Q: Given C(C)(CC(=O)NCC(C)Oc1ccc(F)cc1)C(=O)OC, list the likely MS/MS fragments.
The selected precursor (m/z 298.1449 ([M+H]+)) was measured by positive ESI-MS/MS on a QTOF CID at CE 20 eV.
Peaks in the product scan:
strong (>30%): 129.055 [C6H9O3+] 154.087 [C8H12NO2+] 186.113 [C9H16NO3+] 266.119 [C14H17FNO3+]
medium (5-30%): 101.060 [C5H9O2+] 126.092 [C7H12NO+] 153.071 [C9H10FO+]
weak (<5%): 170.098 [C9H13FNO+] 298.145 [C15H21FNO4+]
Collision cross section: 170.2
